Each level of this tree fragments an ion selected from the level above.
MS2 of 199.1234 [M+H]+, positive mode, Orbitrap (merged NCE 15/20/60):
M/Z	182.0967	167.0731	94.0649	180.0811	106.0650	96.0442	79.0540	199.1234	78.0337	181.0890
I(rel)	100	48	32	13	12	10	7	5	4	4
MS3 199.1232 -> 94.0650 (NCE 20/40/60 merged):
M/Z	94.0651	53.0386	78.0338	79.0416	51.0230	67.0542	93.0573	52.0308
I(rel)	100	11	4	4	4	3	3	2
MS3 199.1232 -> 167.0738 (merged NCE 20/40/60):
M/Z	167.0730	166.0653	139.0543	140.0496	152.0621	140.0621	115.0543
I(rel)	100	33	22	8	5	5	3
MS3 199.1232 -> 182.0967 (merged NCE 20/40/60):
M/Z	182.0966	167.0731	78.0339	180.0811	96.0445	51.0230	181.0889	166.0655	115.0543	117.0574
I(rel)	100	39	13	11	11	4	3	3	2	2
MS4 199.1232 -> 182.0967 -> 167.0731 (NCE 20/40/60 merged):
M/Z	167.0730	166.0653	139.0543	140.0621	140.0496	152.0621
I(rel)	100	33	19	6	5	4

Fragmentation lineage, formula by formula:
C13H15N2+ -(C7H7N)-> C6H8N+
C13H15N2+ -(CH6N)-> C12H9N+
C13H15N2+ -(H3N)-> C13H12N+ -(CH3)-> C12H9N+
Based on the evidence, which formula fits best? C13H14N2. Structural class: Amines. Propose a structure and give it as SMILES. NC(Cc1ccccn1)c1ccccc1. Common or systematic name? Lanicemine.
